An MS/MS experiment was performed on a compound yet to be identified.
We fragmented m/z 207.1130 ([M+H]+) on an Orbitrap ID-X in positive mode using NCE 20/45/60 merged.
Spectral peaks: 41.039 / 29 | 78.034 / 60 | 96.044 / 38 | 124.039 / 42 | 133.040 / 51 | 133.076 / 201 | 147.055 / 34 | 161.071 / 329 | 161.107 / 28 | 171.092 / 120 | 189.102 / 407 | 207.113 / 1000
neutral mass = 206.1055
precursor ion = C11H15N2O2+
fragments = 189.102 C11H13N2O+; 161.071 C9H9N2O+; 133.076 C8H9N2+
neutral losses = H2O (water) to 189.102
formula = C11H14N2O2
rdbe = 6
groups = carboxylic acid, pyridine, piperidine
smiles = O=C(O)c1cccnc1N1CCCCC1
name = 2-Piperidinonicotinic acid
